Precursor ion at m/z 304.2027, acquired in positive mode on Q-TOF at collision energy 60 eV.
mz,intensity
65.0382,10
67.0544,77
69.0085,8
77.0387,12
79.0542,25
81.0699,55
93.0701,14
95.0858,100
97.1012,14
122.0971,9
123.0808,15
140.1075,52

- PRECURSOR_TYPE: [M+H]+
- Looking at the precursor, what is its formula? C17H26N3O2+
- Determine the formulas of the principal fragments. 140.1075 C8H14NO+, 95.0858 C7H11+, 81.0699 C6H9+, 79.0542 C6H7+, 67.0544 C5H7+
- m/z 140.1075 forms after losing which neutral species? C9H12N2O
- Predicted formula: C17H25N3O2
- Predicted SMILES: CCc1noc(C2CCC(NC(=O)C3C4CCC3CC4)C2)n1
